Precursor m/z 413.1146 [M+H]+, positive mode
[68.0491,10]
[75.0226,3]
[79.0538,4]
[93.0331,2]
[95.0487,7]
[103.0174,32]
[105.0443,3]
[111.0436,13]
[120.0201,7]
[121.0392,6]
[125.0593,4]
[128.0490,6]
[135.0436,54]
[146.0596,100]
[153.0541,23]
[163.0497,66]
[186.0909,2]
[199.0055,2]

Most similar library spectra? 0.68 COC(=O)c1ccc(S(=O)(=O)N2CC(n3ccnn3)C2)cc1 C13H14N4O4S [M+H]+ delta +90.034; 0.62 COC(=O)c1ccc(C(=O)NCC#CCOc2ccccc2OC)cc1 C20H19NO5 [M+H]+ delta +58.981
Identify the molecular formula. C21H20N2O5S
Key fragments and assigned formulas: 146.0596 C9H8NO+, 135.0436 C8H7O2+, 120.0201 C7H4O2+, 103.0174 C7H3O+, 68.0491 C4H6N+
In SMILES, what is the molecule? n1c(OC2CCN(S(=O)(=O)c3ccc(C(=O)OC)cc3)C2)ccc2ccccc12
Instrument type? Orbitrap ID-X
Which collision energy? 60% (normalized)
